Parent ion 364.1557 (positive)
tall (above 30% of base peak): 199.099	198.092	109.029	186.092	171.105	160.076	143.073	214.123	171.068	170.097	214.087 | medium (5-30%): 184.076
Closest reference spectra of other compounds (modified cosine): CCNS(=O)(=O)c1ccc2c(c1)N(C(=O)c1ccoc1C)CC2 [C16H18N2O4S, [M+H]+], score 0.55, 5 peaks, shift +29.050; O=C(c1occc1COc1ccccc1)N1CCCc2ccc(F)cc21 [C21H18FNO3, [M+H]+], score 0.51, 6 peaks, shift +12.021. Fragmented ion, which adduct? [M+H]+. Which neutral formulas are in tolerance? C11H24ClF2N5O4 (-0.2 ppm), C12H25ClF3N5S (+3.6 ppm), C22H21NO4 (+3.8 ppm), C13H20F3N7S (+8.6 ppm); 74 CHNOPSFCl formulas within 10 ppm. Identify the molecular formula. C22H21NO4. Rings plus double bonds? 13. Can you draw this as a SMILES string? COc1ccc2c(c1)CCCN2C(=O)c1occc1COc1ccccc1. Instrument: Bruker timsTOF Pro 2. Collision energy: 60 eV. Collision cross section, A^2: 189.1.
